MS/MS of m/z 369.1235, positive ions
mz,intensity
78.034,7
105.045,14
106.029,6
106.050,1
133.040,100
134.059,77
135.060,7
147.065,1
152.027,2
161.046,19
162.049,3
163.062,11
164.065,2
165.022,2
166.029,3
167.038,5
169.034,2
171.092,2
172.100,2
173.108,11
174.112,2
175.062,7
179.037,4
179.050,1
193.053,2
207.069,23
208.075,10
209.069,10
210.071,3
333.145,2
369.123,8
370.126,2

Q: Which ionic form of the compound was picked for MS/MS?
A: [M+H]+
Q: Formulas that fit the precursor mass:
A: C23H16N2O3 (+0.4 ppm), C18H17ClN6O (+2.7 ppm), C10H20F4N4O4S (+5.7 ppm), C9H20ClF3N6O4 (-6.6 ppm); 118 CHNOPSFCl formulas within 10 ppm
Q: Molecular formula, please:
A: C18H17ClN6O
Q: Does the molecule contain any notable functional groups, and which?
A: amide; aniline nitrogen; benzene ring; pyridine; aryl chloride
Q: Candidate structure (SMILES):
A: Cn1nnc2cc(C(=O)N3CCN(C4CC4)c4cc(Cl)ccc43)cnc21
Q: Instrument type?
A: Bruker timsTOF Pro 2
Q: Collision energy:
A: 40 eV
Q: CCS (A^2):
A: 186.7
